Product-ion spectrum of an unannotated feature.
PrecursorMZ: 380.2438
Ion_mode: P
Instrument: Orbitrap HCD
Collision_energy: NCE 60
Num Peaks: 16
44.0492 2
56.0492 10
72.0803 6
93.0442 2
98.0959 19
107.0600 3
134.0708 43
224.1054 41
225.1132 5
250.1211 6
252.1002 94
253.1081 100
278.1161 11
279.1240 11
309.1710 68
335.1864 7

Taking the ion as [M+H]+, the neutral mass is 380.2438 - 1.0073 = 379.2365 Da.
Note: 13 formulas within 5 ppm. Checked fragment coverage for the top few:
C22H37NS2 -0.6 ppm, 71%
C18H34FNO6 -1.3 ppm, 83%
C22H29N5O -1.8 ppm, 94%
C14H31ClFN9 -2.6 ppm, 47%
Record: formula C22H29N5O; mass accuracy -1.8 ppm; RDBE 11; chosen by fragment support.
With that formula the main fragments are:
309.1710 C18H21N4O+, loss of C4H9N
278.1161 C16H14N4O+, loss of C6H16N
253.1081 C14H13N4O+, loss of C8H17N
252.1002 C14H12N4O+, loss of C8H18N
98.0959 C6H12N+, loss of C16H18N4O
Proposed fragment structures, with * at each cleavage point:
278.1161 *N(*)c1nccn2nc(-c3ccc(OCCCC)cc3)cc12
98.0959 *CCN(CC)CC*
Top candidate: 1-[2-(4-BUTOXYPHENYL)PYRAZOLO[1,5-A]PYRAZIN-4-YL]-4-ETHYLPIPERAZINE, C22H29N5O, SMILES CCCCOc1ccc(-c2cc3c(N4CCN(CC)CC4)nccn3n2)cc1
